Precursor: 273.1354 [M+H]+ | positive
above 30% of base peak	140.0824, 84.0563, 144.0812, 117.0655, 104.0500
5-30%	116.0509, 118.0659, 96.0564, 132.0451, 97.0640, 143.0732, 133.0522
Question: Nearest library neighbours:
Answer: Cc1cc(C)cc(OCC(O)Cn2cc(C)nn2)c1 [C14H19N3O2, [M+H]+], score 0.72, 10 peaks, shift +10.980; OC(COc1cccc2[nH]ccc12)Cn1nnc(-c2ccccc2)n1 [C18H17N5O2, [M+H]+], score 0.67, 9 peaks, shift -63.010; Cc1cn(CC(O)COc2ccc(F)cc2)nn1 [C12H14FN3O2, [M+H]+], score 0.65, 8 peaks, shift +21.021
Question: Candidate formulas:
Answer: C14H16N4O2 (+2.9 ppm), C11H20ClF3N2 (+5.2 ppm), C13H20O6 (+7.8 ppm); 19 CHNOPSFCl formulas within 10 ppm
Question: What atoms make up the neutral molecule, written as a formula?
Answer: C14H16N4O2
Question: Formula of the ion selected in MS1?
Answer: C14H17N4O2+
Question: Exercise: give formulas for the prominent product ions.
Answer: 144.0812 C10H10N+; 140.0824 C6H10N3O+; 84.0563 C3H6N3+
Question: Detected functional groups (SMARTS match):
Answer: alcohol; benzene ring; indole
Question: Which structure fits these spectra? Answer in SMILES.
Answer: Cc1cn(CC(O)COc2cccc3[nH]ccc23)nn1
Question: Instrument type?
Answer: Bruker timsTOF Pro 2
Question: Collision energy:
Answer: 40 eV
Question: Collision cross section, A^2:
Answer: 161.7
